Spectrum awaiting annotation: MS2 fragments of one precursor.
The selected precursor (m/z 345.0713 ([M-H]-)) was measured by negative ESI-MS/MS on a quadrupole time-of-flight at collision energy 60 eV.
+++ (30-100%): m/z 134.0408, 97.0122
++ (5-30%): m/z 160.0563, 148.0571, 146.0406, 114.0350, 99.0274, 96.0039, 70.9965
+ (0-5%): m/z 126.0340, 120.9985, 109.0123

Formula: C17H15FN2O3S
Name: 3-(6-fluoro-1H-indol-3-yl)-2-[(3-methylthiophen-2-yl)formamido]propanoic acid
Smiles: Cc1ccsc1C(=O)NC(Cc1c[nH]c2cc(F)ccc12)C(=O)O
